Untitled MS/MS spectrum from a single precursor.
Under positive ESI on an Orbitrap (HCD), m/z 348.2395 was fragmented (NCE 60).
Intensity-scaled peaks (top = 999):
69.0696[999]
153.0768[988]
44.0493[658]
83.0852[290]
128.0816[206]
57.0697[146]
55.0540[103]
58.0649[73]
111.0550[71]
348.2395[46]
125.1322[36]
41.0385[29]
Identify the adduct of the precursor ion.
[M+H]+
What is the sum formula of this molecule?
C18H29N5O2
Please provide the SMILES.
CN(Cc1nnc2n1CCN(C)C2=O)C(=O)CC1CCC(C)(C)CC1
